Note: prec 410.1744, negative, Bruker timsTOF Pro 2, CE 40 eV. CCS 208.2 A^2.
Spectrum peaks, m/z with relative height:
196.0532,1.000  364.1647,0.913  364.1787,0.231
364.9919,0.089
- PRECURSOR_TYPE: [M+HCOO]-
- Which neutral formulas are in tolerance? C13H27F4N3O2S (+0.5 ppm), C20H28ClNO3 (+1.2 ppm), C13H25ClFN7O2 (+5.4 ppm), C19H25F2N3S (+6.8 ppm), C16H23F4N3O2 (+9.7 ppm); 54 CHNOPSFCl formulas within 10 ppm
- Identify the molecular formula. C20H28ClNO3
- Assign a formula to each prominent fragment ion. 196.0532 C10H11ClNO-
- SMILES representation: C1COCCC12CCC(CNC(=O)C(C)Cc1ccccc1Cl)C2O
- Substance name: 3-(2-chlorophenyl)-N-({1-hydroxy-8-oxaspiro[4.5]decan-2-yl}methyl)-2-methylpropanamide
